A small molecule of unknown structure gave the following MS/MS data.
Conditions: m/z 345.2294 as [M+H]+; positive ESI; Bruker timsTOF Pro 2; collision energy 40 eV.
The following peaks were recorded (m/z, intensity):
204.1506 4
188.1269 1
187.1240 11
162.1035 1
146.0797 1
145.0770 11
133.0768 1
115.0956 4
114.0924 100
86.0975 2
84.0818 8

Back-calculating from [M+H]+, 345.2294 - 1.0073 yields a neutral mass of 344.2221 Da.
The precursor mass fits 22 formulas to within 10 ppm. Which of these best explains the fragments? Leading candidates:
C16H29FN4O3 -0.7 ppm, 97%
C17H33N2O3P -2.2 ppm, 96%
C19H28N4O2 +2.6 ppm, 97%
C12H25FN10O +7.1 ppm, 97%
Tied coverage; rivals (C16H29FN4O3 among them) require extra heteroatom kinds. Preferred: C19H28N4O2, +2.6 ppm, RDBE 8.
Fragment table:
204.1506 C12H18N3+, loss of C7H11NO2
187.1240 C12H15N2+, loss of C7H14N2O2
145.0770 C9H9N2+, loss of C10H20N2O2
114.0924 C6H12NO+, loss of C13H17N3O
84.0818 C5H10N+, loss of C14H19N3O2
ID: CCN1CCOCC1C(=O)NCCc1nc2ccccc2n1C(C)C  FORMULA: C19H28N4O2
